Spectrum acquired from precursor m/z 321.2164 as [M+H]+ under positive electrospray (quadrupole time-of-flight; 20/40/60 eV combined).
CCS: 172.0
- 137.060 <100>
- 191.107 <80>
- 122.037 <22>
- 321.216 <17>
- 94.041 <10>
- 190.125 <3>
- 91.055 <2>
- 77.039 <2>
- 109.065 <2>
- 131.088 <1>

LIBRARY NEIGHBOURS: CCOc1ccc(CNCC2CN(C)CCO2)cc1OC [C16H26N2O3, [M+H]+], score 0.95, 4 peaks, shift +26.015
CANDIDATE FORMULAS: C18H28N2O3 (-2.7 ppm), C16H27F3N2O (+4.9 ppm), C14H24N8O (+5.7 ppm), C9H24F4N8 (+9.7 ppm); 16 CHNOPSFCl formulas within 10 ppm
FORMULA: C18H28N2O3
PRECURSOR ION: C18H29N2O3+
FRAGMENTS: 191.107 C12H15O2+, 137.060 C8H9O2+, 122.037 C7H6O2+
DIAGNOSTIC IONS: 91.055 = benzyl/tropylium
GROUPS: methoxy; secondary amine; tertiary amine; benzene ring; morpholine
SMILES: COc1ccc(CNCC2CN(C)CCO2)cc1OCC1CC1
